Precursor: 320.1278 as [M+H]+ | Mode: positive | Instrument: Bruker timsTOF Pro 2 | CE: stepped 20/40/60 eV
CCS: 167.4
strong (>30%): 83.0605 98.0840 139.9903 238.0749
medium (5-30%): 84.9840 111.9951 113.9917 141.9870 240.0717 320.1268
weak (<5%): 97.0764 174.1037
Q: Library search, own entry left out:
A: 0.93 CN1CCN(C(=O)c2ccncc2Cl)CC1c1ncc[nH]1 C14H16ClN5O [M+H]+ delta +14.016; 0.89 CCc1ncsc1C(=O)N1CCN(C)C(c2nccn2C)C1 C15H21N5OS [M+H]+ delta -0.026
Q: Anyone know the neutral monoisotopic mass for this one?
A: 319.1200
Q: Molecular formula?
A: C15H18ClN5O
Q: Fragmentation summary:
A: 238.0749 C11H13ClN3O+; 139.9903 C6H3ClNO+; 111.9951 C5H3ClN+; 98.0840 C5H10N2+; 83.0605 C4H7N2+
Q: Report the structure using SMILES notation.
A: CN1CCN(C(=O)c2ccncc2Cl)CC1c1nccn1C
